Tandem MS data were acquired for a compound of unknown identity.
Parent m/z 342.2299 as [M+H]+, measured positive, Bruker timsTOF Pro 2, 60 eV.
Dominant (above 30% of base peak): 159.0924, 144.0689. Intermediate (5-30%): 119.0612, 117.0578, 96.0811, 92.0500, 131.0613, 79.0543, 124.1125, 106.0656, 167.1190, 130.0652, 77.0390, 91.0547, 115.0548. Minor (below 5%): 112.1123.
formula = C19H27N5O
smiles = c1ccc2c(c1)c(CCNC(=O)N1CCC3(CCN(C)C3)C1)nn2C
